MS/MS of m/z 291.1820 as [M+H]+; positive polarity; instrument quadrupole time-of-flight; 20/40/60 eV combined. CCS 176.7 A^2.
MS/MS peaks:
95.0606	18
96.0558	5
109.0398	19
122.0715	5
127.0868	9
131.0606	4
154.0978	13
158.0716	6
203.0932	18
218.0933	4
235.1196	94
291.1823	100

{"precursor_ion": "C15H23N4O2+", "neutral_losses": "C4H8 (butene) to 235.1196", "formula": "C15H22N4O2", "rdbe": "7", "smiles": "CC(C)(C)N1C(=O)CC(C#N)C1c1cnn(CCOC)c1"}
